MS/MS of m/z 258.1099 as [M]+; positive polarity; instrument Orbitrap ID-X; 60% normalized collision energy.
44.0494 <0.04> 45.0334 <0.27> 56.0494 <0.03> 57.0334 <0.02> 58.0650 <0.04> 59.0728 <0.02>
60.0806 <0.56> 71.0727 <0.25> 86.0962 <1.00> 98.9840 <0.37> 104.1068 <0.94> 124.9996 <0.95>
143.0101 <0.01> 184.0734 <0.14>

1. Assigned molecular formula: C8H21NO6P+
2. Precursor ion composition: C8H21NO6P+
3. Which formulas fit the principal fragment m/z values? 124.9996 C2H6O4P+, 104.1068 C5H14NO+, 86.0962 C5H12N+
4. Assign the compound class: Glycerophospholipids / Glycerophosphocholines
5. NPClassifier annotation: Fatty acids; Glycerophospholipids
6. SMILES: C[N+](C)(C)CCOP(=O)(O)OCC(O)CO
7. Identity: Choline Alfoscerate
